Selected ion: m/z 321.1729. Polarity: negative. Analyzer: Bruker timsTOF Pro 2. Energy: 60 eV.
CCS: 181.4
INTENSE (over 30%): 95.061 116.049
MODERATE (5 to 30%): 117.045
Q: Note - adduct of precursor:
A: [M-H]-
Q: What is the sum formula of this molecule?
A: C19H22N4O
Q: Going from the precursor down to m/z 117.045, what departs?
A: C12H16N2O
Q: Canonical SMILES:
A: Cc1cc(C)n(CC2CCCN2C(=O)c2cc3ccccc3[nH]2)n1
